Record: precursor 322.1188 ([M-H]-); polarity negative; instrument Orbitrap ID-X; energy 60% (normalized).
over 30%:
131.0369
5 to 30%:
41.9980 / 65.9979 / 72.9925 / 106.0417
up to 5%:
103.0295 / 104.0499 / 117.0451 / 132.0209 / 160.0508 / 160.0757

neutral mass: 323.1270
precursor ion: C18H16N3O3-
fragments: 160.0508 C8H6N3O-; 131.0369 C8H5NO-; 65.9979 C3NO-; 41.9980 CNO-
diagnostic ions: 41.9980 = cyanate
formula: C18H17N3O3
rdbe: 12
groups: amide; benzene ring; pyridine
smiles: CCOc1ccc(CC(=O)Nc2cc(-c3cccnc3)no2)cc1
name: 2-(4-ETHOXYPHENYL)-N-[3-(PYRIDIN-3-YL)-1,2-OXAZOL-5-YL]ACETAMIDE
